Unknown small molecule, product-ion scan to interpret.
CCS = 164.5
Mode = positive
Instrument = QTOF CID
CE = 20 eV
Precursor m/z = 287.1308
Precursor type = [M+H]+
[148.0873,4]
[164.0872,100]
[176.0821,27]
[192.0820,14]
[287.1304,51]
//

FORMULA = C15H15FN4O
SMILES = n1ccncc1NC1CCCN(c2ccccc2F)C1=O
NAME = 1-(2-fluorophenyl)-3-[(pyrazin-2-yl)amino]piperidin-2-one
